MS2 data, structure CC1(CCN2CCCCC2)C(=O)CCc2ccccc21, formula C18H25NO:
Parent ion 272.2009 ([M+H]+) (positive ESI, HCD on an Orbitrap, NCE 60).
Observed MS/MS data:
> 30 %: m/z 43.0177	117.0698	131.0855	187.1121
5–30 %: m/z 59.0490	86.0962	91.0542	129.0699	141.0699	143.0856	145.0649	145.1012	159.0806	159.1170
≤ 5 %: m/z 55.0540	103.0541	128.0619	131.0490	157.1013	169.1015
